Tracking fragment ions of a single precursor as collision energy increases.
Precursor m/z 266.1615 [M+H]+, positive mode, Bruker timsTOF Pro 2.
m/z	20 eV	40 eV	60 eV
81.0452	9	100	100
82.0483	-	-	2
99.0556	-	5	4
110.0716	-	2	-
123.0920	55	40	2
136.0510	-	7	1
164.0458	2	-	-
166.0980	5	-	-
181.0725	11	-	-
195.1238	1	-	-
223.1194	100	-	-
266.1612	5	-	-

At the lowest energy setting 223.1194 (C10H15N4O2+) is the base peak; at the highest, 81.0452 (C4H5N2+) is.
- Major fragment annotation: 223.1194 C10H15N4O2+, 181.0725 C7H9N4O2+, 123.0920 C7H11N2+, 81.0452 C4H5N2+
- So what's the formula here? C12H19N5O2
- Proposed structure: CC(C)n1ccc(CNC(=O)C2CN(C)C(=O)N2)n1
